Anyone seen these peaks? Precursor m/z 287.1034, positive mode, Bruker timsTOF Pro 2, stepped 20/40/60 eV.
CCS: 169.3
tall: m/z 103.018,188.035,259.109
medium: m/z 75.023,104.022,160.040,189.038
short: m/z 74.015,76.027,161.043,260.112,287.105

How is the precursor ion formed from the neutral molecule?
[M+H-H2O]+
Neutral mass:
304.1059
Annotated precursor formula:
C15H15N2O4+
Which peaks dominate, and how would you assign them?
259.109 C14H15N2O3+, 188.035 C10H6NO3+, 160.040 C9H6NO2+, 103.018 C7H3O+, 75.023 C6H3+
Annotate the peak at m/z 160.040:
C9H6NO2+
Neutral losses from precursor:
CO (carbon monoxide) to 259.109
Which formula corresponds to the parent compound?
C15H16N2O5
What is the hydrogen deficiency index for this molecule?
9
Which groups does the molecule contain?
carboxylic acid; amide; imide; benzene ring
2D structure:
CN1C(=O)c2ccc(C(=O)NCC(C)(C)C(=O)O)cc2C1=O
Any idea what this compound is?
2,2-dimethyl-3-[(2-methyl-1,3-dioxo-2,3-dihydro-1H-isoindol-5-yl)formamido]propanoic acid
